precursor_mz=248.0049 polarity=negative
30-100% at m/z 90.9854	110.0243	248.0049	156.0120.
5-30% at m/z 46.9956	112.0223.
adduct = [M-H]-
candidate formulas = C7H7NO9 (+0.4 ppm), C10H10Cl2FNO (-0.7 ppm), C8H11NO4S2 (-3.1 ppm); 15 CHNOPSFCl formulas within 5 ppm
formula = C8H11NO4S2
fragments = 156.0120 C6H6NO2S-; 112.0223 C5H6NS-; 110.0243 C5H4NO2-; 90.9854 C2H3O2S-; 46.9956 CH3S-
class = Carboxylic acids and derivatives / Amino acids, peptides, and analogues
groups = carboxylic acid, amide, thioether
name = Erdosteine
smiles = O=C(O)CSCC(=O)NC1CCSC1=O
instrument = Orbitrap ID-X
collision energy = NCE 15
